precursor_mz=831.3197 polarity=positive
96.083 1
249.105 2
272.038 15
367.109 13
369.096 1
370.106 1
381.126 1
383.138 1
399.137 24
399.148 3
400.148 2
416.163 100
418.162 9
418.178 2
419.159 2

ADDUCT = [2M+H]+
NEUTRAL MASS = 415.1566
FORMULA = C21H25N3O4S
SMILES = COCC1(CO)CCN(C(=O)c2cccnc2SCc2ccc(C(N)=O)cc2)C1
INSTRUMENT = Bruker timsTOF Pro 2
COLLISION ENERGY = 40 eV
CCS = 285.3
